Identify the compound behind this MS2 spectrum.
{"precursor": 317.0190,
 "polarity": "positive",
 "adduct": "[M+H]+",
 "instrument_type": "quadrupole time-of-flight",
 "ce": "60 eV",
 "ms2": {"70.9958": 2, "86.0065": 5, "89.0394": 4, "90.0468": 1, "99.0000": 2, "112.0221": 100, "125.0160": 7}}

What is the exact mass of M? 316.0107. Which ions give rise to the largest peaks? 125.0160 C7H6Cl+; 112.0221 C5H6NS+; 86.0065 C3H4NS+. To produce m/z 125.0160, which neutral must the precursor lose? C5H8N2O2S2. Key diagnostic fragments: 125.0160 = chlorobenzyl. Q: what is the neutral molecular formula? C12H13ClN2O2S2. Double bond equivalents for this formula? 7. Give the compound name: 2-chloro-5-methyl-N-[(1S)-1-(1,3-thiazol-2-yl)ethyl]benzene-1-sulfonamide. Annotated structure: Cc1ccc(Cl)c(S(=O)(=O)NC(C)c2nccs2)c1.
